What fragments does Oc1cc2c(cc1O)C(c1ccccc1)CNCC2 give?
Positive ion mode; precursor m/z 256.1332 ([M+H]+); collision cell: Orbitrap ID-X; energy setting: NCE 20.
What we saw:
[91.0540,102]|[120.0806,185]|[123.0439,25]|
[137.0596,241]|[161.0597,30]|[239.1072,91]|
[256.1337,1000]
